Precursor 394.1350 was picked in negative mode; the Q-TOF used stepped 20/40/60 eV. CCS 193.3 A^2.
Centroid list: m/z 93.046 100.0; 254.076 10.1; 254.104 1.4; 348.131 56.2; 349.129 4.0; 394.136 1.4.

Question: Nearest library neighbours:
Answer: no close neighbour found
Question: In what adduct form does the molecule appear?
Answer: [M+HCOO]-
Question: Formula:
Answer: C16H20FN5OS
Question: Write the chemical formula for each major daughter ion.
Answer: 348.131 C16H19FN5OS-, 93.046 C5H5N2-
Question: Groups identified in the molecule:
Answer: tertiary amine; urea; pyridine; pyrrolidine; thiazole
Question: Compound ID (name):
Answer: 3-{[(2S,4S)-4-fluoro-1-[(2-methyl-1,3-thiazol-4-yl)methyl]pyrrolidin-2-yl]methyl}-1-(pyridin-3-yl)urea
Question: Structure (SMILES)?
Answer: Cc1nc(CN2CC(F)CC2CNC(=O)Nc2cccnc2)cs1
